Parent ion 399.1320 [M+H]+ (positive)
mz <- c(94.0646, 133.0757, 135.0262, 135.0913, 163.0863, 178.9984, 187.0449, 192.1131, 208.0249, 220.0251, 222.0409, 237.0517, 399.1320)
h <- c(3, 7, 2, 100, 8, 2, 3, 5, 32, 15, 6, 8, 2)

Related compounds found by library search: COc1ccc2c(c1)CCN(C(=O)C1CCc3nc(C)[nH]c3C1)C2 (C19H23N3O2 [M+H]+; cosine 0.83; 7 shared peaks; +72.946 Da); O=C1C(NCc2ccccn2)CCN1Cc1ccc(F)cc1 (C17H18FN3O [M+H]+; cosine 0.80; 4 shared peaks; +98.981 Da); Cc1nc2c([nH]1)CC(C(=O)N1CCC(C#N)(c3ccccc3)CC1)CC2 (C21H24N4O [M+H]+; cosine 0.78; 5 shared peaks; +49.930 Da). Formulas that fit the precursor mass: C20H22N4OS2 (+3.1 ppm), C12H23F5N4OS2 (+3.5 ppm), C17H28Cl2O6 (-3.9 ppm); 84 CHNOPSFCl formulas within 5 ppm. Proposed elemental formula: C20H22N4OS2. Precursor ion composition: C20H23N4OS2+. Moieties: amide, thiophene, pyrazole, thiazole. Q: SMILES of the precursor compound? Cc1nc(-c2cc3c(s2)CCN(C(=O)C2CCc4cnn(C)c4C2)C3)cs1. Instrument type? Orbitrap ID-X. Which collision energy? NCE 45.
